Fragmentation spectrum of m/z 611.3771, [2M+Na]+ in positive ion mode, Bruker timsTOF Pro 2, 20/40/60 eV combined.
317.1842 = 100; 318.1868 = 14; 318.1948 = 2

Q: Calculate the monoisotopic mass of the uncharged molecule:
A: 294.1943
Q: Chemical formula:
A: C16H26N2O3
Q: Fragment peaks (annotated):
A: 317.1842 C16H26N2NaO3+
